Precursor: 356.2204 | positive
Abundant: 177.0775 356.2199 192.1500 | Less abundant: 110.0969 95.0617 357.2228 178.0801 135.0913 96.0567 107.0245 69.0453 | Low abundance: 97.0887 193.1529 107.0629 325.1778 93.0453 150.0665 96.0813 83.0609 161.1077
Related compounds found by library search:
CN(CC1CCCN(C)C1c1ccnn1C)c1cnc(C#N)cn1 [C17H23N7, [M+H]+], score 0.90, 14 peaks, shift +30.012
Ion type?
[M+H]+
Q: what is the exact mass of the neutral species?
355.2121
Formulas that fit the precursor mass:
C18H25N7O (+3.0 ppm), C15H29N7OS (-6.5 ppm), C12H30FN7O2S (-9.7 ppm); 33 CHNOPSFCl formulas within 10 ppm
So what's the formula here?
C18H25N7O
Putative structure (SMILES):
Cc1noc2ncnc(N(C)CC3CCCN(C)C3c3ccnn3C)c12
Instrument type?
Bruker timsTOF Pro 2
Collision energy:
20/40/60 eV combined
Collision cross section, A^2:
184.9
